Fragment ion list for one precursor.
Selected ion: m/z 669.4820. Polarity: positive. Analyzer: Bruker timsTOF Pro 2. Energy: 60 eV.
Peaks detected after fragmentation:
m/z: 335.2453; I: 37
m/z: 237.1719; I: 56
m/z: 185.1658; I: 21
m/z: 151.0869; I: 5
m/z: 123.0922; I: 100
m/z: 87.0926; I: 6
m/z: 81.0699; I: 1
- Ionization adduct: [2M+H]+
- Neutral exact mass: 334.2369
- Best-matching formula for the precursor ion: C36H61N8O4+
- Top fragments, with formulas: 335.2453 C18H31N4O2+; 237.1719 C12H21N4O+; 123.0922 C7H11N2+
- Can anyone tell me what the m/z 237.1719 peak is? C12H21N4O+
- Candidate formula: C18H30N4O2
- IHD? 6
- Anyone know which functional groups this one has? amide, piperazine, pyrazole
- Structure, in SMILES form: C1CN(C(=O)C(C)c2c(C)n[nH]c2C)CCN1C(=O)CCC(C)C
